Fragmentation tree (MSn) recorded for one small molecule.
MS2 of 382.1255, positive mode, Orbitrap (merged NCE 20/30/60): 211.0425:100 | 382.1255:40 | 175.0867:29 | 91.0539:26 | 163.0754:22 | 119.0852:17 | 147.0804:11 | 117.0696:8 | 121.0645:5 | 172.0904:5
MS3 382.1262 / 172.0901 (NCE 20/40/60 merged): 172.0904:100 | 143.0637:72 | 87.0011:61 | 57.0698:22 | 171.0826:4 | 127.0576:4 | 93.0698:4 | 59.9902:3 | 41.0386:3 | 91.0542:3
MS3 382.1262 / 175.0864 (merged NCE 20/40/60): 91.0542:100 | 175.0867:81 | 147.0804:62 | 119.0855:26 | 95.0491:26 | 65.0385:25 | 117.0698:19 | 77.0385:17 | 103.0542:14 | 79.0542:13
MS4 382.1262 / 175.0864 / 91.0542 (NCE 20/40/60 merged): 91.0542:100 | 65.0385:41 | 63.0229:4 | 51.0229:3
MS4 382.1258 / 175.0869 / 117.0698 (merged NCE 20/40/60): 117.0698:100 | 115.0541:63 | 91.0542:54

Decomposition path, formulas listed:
C17H24N3O3S2+, minus C10H10O3S gives C7H14N3S+
- So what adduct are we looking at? [M+H]+
- MolecularFormula: C17H23N3O3S2
- Output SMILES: CC1(C)Cc2cc(S(=O)(=O)NCc3nnc(C(C)(C)C)s3)ccc2O1
